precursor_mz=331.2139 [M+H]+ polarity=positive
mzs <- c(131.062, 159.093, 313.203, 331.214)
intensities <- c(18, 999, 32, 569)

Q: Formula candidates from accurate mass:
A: C18H26N4O2 (+3.2 ppm), C18H34OS2 (+4.6 ppm), C17H30O6 (+7.2 ppm), C13H24F2N8 (-7.8 ppm), C15H27F5N2 (-8.5 ppm); 19 CHNOPSFCl formulas within 10 ppm
Q: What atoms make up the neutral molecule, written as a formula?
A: C18H26N4O2
Q: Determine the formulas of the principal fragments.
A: 313.203 C18H25N4O+; 159.093 C10H11N2+
Q: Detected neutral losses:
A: H2O (water) to 313.203
Q: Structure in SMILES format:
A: CCn1nc(CN2CCCC(O)(CC(=O)NC)C2)c2ccccc21
Q: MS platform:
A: Bruker timsTOF Pro 2
Q: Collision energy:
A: 20 eV
Q: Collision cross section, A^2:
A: 180.3
